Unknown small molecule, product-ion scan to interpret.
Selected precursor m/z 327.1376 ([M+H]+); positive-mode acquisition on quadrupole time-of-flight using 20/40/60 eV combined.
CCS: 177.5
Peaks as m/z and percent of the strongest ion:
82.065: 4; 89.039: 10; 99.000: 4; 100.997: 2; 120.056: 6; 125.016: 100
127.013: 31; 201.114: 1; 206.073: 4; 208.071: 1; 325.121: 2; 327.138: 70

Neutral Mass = 326.1298
Precursor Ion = C18H20ClN4+
Fragments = 125.016 C7H6Cl+; 120.056 C6H6N3+; 89.039 C7H5+
Diagnostic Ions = 125.016 = chlorobenzyl
Formula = C18H19ClN4
Rdbe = 11
Groups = tertiary amine; benzene ring; pyridine; piperidine; aryl chloride
Name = 1-[(4-chlorophenyl)methyl]-4-{[1,2,4]triazolo[4,3-a]pyridin-3-yl}piperidine
Smiles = Clc1ccc(CN2CCC(c3nnc4ccccn34)CC2)cc1
